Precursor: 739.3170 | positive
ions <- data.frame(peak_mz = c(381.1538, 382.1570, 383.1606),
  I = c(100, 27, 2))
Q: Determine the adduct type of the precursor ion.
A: [2M+Na]+
Q: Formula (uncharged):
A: C18H22N4O4
Q: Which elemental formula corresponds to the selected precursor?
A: C36H44N8NaO8+
Q: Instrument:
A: Bruker timsTOF Pro 2
Q: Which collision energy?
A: 40 eV
Q: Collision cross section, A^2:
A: 276.1
